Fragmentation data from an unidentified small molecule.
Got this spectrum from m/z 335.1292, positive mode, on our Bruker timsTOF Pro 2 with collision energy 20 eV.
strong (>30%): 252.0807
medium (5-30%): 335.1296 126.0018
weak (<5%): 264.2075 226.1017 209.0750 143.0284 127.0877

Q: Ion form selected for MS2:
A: [M+H]+
Q: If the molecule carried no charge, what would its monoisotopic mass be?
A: 334.1212
Q: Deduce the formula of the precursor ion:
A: C14H19N6O2S+
Q: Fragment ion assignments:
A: 252.0807 C11H14N3O2S+, 226.1017 C10H16N3OS+, 209.0750 C10H13N2OS+, 143.0284 C5H7N2OS+, 126.0018 C5H4NOS+
Q: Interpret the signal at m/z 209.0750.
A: C10H13N2OS+
Q: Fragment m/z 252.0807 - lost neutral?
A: C3H5N3
Q: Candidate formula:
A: C14H18N6O2S
Q: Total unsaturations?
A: 9
Q: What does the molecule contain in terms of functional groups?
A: amide; urea; piperidine; pyrazole; thiazole
Q: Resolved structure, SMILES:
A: Cc1ncsc1C(=O)NC1CCN(C(=O)Nc2cn[nH]c2)CC1
